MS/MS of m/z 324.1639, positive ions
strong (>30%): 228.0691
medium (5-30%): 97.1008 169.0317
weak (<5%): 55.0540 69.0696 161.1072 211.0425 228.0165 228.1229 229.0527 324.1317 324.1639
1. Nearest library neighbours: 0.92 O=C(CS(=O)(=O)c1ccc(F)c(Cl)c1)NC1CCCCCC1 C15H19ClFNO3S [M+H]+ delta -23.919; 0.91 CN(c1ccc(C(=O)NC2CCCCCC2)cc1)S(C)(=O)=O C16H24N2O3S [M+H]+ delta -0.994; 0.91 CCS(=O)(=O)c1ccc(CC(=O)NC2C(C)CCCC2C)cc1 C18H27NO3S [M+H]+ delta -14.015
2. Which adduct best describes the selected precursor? [M+H]+
3. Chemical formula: C17H25NO3S
4. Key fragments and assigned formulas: 228.0691 C10H14NO3S+; 211.0425 C10H11O3S+; 169.0317 C8H9O2S+; 97.1008 C7H13+; 55.0540 C4H7+
5. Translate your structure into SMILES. Cc1ccc(S(=O)(=O)CC(=O)NC2CCCCCC2)cc1C
6. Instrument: Orbitrap ID-X
7. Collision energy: NCE 20%
